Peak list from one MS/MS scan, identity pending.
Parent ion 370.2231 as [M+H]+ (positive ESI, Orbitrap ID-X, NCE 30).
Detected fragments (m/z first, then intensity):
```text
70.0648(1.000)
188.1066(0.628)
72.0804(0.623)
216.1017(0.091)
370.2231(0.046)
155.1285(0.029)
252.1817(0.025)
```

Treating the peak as [M+H]+ leaves a neutral of 370.2231 - 1.0073 = 369.2158 Da.
Formula: C20H27N5O2, -1.8 ppm, RDBE 10 (one of 19 candidates at 5 ppm).
Candidate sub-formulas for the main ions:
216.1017 C13H14NO2+, loss of C7H14N4
188.1066 C12H14NO+, loss of C8H14N4O
72.0804 C4H10N+, loss of C16H18N4O2
70.0648 C4H8N+, loss of C16H20N4O2; pyrrolinium (proline/pyrrolidine immonium)
The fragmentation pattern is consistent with CN(C)CCn1ccc(NC(=O)C2CCCN2C(=O)Cc2ccccc2)n1, formula C20H27N5O2.
